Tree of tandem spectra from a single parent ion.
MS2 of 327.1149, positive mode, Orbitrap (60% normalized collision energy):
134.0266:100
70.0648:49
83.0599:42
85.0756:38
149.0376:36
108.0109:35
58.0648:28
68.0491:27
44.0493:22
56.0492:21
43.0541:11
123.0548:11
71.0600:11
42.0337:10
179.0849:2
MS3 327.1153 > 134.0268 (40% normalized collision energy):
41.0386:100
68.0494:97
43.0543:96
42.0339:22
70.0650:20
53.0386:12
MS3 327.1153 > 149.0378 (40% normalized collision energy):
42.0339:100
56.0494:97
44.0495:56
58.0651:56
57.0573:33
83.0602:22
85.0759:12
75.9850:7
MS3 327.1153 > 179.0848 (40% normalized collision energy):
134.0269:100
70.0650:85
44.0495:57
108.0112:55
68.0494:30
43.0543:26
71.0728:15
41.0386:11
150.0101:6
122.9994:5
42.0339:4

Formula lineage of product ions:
C10H23N4O4S2+ -(C6H15N3O2S)-> C4H8NO2S+
C10H23N4O4S2+ -(C6H14N2O2S)-> C4H9N2O2S+
C10H23N4O4S2+ -(C4H8N2O2S)-> C6H15N2O2S+
Adduct: [M+H]+
Formula: C10H22N4O4S2
Smiles: O=S(=O)(N(C)C)N1CCN(S(=O)(=O)N2CCCC2)CC1
